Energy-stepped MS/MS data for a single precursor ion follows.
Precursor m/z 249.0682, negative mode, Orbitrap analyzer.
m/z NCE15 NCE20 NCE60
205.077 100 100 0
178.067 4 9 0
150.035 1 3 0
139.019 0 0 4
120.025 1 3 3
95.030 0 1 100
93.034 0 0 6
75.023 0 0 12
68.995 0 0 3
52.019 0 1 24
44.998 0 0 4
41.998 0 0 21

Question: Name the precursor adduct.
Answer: [M-H]-
Question: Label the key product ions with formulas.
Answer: 95.030 C6H4F-, 75.023 C6H3-, 52.019 C3H2N-, 41.998 CNO-
Question: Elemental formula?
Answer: C12H11FN2O3
Question: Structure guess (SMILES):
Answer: O=C(O)C1=NN(Cc2ccc(F)cc2)C(=O)CC1
